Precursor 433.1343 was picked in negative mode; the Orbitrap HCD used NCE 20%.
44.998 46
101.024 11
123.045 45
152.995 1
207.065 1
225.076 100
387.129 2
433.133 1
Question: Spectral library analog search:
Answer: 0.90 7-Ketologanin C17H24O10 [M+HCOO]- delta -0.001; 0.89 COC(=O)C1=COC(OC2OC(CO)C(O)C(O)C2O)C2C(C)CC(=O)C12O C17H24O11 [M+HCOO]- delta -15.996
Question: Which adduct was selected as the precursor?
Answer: [M+HCOO]-
Question: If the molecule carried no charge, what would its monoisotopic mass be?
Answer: 388.1369
Question: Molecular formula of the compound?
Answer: C17H24O10
Question: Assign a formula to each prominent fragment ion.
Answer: 225.076 C11H13O5-, 123.045 C7H7O2-, 101.024 C4H5O3-, 44.998 CHO2-
Question: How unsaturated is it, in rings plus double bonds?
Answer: 6
Question: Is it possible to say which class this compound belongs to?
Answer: Lipids and lipid-like molecules > Prenol lipids > Terpene glycosides
Question: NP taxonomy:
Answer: Terpenoids; Monoterpenoids; Iridoids monoterpenoids
Question: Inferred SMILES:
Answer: C1(C(=O)OC)=COC(OC2OC(CO)C(O)C(O)C2O)C2C(CO)=CCC12
Question: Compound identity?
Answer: Geniposide
Question: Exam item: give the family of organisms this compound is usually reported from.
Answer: Rubiaceae
